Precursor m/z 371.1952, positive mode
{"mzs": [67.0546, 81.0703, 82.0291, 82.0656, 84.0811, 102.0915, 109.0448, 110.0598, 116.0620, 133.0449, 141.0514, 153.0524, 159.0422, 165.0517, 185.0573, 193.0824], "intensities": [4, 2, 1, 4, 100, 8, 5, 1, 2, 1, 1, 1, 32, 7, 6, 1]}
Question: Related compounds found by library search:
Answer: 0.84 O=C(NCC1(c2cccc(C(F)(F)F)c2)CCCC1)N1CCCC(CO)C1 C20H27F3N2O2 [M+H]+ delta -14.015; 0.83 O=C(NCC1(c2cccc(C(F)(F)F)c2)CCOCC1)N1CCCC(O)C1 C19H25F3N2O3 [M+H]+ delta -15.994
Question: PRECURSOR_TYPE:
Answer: [M+H]+
Question: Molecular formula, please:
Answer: C19H25F3N2O2
Question: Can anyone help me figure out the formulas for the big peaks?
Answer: 185.0573 C10H8F3+, 159.0422 C8H6F3+, 109.0448 C7H6F+, 102.0915 C5H12NO+, 84.0811 C5H10N+, 82.0656 C5H8N+, 67.0546 C5H7+
Question: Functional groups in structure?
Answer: alcohol, urea, benzene ring, piperidine, trifluoromethyl
Question: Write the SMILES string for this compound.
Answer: c1cc(C(F)(F)F)cc(C2(CNC(=O)N3CCCC(O)C3)CCCC2)c1
Question: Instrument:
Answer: Bruker timsTOF Pro 2
Question: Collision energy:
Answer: 60 eV
Question: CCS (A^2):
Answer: 179.9
